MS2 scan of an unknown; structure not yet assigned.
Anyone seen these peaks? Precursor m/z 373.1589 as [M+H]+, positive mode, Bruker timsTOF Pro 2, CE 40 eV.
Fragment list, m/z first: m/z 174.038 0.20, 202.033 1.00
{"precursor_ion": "C20H25N2O3S+", "fragments": "202.033 C11H8NOS+, 174.038 C10H8NS+", "formula": "C20H24N2O3S", "rdbe": "10", "groups": "amide; benzene ring; morpholine; thiazole", "smiles": "Cc1nc(-c2ccc(C(=O)N3CC(C)OC4(CCOCC4)C3)cc2)cs1"}
